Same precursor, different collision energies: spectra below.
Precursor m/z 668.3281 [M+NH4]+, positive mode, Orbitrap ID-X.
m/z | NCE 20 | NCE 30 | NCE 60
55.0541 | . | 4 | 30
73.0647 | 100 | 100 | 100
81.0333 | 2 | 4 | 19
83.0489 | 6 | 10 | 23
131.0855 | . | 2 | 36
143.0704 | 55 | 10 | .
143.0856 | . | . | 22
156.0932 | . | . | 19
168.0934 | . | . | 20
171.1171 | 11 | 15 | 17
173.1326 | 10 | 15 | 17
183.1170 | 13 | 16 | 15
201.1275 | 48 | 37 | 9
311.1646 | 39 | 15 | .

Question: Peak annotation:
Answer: 311.1646 C20H23O3+, 201.1275 C14H17O+, 173.1326 C13H17+, 171.1171 C13H15+, 168.0934 C13H12+, 156.0932 C12H12+, 143.0856 C11H11+, 143.0704 C7H11O3+
Question: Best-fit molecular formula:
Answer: C33H46O13
Question: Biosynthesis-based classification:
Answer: Terpenoids; Diterpenoids
Question: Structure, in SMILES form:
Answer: CCC(C)(OC(C)=O)C(=O)OC1C(OC(C)=O)CC2C(C)(C3CC4C=COC4O3)C(C)CC(OC(C)=O)C2(COC(C)=O)C12CO2
Question: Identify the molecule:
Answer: Clerodendrin b acetate
Question: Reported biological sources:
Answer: Volkameria inermis
